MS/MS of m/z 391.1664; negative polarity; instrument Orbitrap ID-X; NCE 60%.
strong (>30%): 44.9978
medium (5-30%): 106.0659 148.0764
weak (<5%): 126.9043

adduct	[M+HCOO]-
formula	C22H22N2O2
smiles	CC(=O)Nc1ccc(C)c(C(=O)NC(C)c2cccc3ccccc23)c1
name	PLpro inhibitor
